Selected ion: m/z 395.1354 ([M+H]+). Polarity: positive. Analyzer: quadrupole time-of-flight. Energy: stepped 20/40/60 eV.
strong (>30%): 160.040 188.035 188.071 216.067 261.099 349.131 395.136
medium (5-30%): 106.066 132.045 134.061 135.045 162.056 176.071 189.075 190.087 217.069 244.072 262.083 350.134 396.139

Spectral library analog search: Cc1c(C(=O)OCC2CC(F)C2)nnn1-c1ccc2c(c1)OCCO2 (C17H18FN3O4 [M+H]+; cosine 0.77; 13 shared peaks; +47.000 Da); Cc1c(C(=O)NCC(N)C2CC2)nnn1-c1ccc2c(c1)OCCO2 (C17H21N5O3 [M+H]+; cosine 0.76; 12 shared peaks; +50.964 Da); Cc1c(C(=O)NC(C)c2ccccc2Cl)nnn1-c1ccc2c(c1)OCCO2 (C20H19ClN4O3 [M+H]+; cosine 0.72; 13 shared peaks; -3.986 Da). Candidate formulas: C20H18N4O5 (+1.0 ppm), C15H18F4N4O4 (+4.3 ppm), C17H22N4O5S (-7.5 ppm); 160 CHNOPSFCl formulas within 10 ppm. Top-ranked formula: C20H18N4O5. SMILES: Cc1c(C(=O)NC(C(=O)O)c2ccccc2)nnn1-c1ccc2c(c1)OCCO2.
